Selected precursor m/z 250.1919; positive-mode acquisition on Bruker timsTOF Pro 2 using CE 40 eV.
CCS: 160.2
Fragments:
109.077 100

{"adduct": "[M+H]+", "neutral_mass": "249.1841", "formula": "C14H23N3O", "precursor_ion": "C14H24N3O+", "fragments": "109.077 C6H9N2+", "rdbe": "5", "smiles": "Cc1c(CNC2CCCC23CCCO3)cnn1C"}
